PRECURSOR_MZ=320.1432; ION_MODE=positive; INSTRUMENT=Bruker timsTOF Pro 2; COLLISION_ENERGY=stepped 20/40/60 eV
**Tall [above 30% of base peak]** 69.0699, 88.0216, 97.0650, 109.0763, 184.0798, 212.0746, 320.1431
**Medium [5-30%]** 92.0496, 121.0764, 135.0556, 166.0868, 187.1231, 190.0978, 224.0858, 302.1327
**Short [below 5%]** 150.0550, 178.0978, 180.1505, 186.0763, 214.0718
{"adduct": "[M+H]+", "fragments": "212.0746 C10H14NO2S+; 184.0798 C9H14NOS+; 69.0699 C5H9+", "formula": "C16H21N3O2S", "rdbe": "8", "groups": "amide, thioether, pyridine", "smiles": "Cc1cccc(NC(=O)C2CSCN2C(=O)C2CCCC2)n1", "name": "3-cyclopentanecarbonyl-N-(6-methylpyridin-2-yl)-1,3-thiazolidine-4-carboxamide"}
